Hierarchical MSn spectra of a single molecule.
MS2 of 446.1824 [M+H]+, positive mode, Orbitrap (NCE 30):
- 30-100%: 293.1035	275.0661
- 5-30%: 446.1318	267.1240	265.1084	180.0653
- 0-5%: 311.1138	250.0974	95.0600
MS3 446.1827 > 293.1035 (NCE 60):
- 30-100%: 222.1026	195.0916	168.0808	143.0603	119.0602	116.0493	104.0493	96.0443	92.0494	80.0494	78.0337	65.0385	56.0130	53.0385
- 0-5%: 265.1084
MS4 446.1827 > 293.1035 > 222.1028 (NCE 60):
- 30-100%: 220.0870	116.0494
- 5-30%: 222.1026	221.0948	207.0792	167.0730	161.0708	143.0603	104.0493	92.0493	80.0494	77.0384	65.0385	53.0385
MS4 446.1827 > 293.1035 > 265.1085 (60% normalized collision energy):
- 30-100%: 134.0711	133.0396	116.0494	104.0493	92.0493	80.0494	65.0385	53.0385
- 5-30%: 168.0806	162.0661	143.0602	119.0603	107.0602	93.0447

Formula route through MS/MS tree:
C24H24N5O4+ -(C8H11NO2)-> C16H13N4O2+ -(C2HNO2)-> C14H12N3+
C24H24N5O4+ -(C8H11NO2)-> C16H13N4O2+ -(CO)-> C15H13N4O+
{"formula": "C24H23N5O4", "smiles": "COc1cc(NC(=O)N2CCc3c(nc4cc(-c5ccccc5)[nH]n4c3=O)C2)cc(OC)c1"}
